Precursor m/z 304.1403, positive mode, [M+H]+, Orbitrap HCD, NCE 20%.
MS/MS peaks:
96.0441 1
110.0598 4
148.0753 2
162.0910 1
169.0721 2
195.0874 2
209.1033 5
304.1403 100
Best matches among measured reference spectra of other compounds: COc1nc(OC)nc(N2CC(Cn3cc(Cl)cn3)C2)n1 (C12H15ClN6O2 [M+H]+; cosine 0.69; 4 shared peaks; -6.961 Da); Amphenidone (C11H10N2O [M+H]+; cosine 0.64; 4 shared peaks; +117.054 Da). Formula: C14H17N5O3. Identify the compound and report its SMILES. COc1nc(OC)nc(N2CC(COc3cccnc3)C2)n1. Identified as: 2,4-dimethoxy-6-{3-[(pyridin-3-yloxy)methyl]azetidin-1-yl}-1,3,5-triazine.
